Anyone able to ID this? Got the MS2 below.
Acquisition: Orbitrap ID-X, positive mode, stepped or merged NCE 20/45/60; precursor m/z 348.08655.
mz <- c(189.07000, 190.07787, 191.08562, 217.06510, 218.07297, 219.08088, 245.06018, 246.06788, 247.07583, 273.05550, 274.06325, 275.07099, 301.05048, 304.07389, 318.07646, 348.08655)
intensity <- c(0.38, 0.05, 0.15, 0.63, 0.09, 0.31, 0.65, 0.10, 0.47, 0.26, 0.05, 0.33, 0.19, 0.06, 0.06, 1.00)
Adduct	[M+H]+
Precursor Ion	C20H14NO5+
Fragments	301.05048 C19H9O4+, 275.07099 C18H11O3+, 273.05550 C18H9O3+, 247.07583 C17H11O2+, 246.06788 C17H10O2+, 245.06018 C17H9O2+, 219.08088 C16H11O+, 217.06510 C16H9O+
Formula	C20H13NO5
Smiles	O=C1NCc2c1cc1ccc3c(c1c2-c1ccc2c(c1)OCO2)OCO3
Name	Helioxanthin derivative 5-4-2
